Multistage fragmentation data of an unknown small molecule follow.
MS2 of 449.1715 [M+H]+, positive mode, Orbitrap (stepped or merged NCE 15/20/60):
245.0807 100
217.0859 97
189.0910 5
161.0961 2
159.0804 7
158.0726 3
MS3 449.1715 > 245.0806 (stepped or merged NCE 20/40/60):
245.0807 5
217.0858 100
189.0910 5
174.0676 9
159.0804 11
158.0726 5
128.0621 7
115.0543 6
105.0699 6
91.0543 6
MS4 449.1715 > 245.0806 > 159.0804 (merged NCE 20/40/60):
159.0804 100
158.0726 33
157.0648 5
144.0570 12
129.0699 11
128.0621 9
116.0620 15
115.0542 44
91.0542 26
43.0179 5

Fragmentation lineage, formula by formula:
C25H25N2O6+ -(C11H12N2O2)-> C14H13O4+ -(C3H2O3)-> C11H11O+
What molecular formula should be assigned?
C25H24N2O6
What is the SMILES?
c1(CC(=O)NC(Cc2c[nH]c3ccccc23)C(=O)O)c(C)c2c(OC)cc(C)cc2oc1=O
What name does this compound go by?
EiM07-29535
